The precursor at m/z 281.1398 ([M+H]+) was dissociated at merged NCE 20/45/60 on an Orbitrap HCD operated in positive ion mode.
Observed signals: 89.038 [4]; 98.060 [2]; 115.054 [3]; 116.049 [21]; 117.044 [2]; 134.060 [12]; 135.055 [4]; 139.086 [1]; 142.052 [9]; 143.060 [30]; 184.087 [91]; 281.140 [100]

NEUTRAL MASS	280.1324
PRECURSOR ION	C16H17N4O+
FRAGMENTS	143.060 C9H7N2+, 142.052 C9H6N2+, 135.055 C7H7N2O+
FORMULA	C16H16N4O
RDBE	11
GROUPS	benzene ring, pyrazole, pyrimidine
SMILES	CCc1cc(Oc2ccc(-n3cccn3)cc2)nc(C)n1
